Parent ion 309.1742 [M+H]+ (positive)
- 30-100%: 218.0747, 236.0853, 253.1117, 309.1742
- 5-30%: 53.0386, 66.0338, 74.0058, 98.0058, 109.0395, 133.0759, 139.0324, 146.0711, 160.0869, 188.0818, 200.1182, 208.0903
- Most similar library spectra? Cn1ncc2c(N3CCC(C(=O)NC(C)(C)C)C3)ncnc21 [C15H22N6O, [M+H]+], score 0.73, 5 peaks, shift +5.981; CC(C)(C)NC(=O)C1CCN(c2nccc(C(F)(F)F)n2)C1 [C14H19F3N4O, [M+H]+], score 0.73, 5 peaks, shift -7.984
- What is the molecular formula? C15H24N4OS
- Which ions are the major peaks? 253.1117 C11H17N4OS+, 236.0853 C11H14N3OS+, 218.0747 C11H12N3S+
- Structure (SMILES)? CSc1nc(C)cc(N2CCC(C(=O)NC(C)(C)C)C2)n1
- Instrument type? Orbitrap ID-X, MSn scans merged into one pseudo-MS2
- Energy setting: merged NCE 20/40/45/60
